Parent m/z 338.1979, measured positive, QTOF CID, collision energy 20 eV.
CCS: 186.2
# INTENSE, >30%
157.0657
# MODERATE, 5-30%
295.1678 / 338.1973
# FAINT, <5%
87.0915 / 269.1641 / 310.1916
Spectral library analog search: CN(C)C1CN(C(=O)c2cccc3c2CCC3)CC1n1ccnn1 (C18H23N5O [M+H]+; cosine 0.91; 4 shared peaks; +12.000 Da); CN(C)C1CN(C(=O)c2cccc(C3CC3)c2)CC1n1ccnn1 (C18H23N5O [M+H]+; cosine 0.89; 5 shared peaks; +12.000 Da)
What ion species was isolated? [M+H]+
What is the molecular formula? C19H23N5O
Q: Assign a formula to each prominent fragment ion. 269.1641 C17H21N2O+, 157.0657 C11H9O+
double_bond_equivalents: 11
Annotation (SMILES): CN(C)C1CN(C(=O)c2ccc3c(c2)CCC=C3)CC1n1ccnn1
